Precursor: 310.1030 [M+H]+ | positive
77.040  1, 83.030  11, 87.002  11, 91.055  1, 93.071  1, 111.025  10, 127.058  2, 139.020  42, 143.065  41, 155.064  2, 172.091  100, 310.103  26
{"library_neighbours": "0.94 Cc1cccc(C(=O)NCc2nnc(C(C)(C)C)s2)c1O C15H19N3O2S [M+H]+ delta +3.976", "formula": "C14H16FN3O2S", "fragments": "139.020 C7H4FO2+, 87.002 C2H3N2S+, 83.030 C5H4F+", "smiles": "CC(C)(C)c1nnc(CNC(=O)c2cc(F)ccc2O)s1", "instrument": "Bruker timsTOF Pro 2", "collision_energy": "stepped 20/40/60 eV"}
